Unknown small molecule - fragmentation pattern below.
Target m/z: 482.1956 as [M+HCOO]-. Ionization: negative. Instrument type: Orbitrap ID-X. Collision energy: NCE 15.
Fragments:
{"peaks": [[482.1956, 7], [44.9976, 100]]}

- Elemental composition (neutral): C22H24FN7O2
- Any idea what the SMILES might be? c1c(F)cccc1-c1nnc2ccc(N3CCCN(C(=O)C4CC(=O)N(C)C4)CC3)nn12
